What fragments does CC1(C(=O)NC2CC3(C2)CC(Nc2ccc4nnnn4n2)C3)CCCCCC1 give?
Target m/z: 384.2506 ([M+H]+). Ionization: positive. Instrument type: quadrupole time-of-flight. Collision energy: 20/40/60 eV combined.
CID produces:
intense (>30%): 69.0701 111.1172 201.1144 384.2509
moderate (5-30%): 77.0387 91.0545 93.0700 108.0811 110.0968 135.0670 156.1387 248.2017
